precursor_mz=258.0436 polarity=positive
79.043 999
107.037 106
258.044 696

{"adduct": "[M+H]+", "formula": "C13H8ClN3O", "fragments": "79.043 C5H5N+", "rdbe": "11", "smiles": "Clc1cccc(-c2noc(-c3ccncc3)n2)c1", "instrument": "Bruker timsTOF Pro 2", "collision_energy": "20/40/60 eV combined", "ccs": "165.7"}
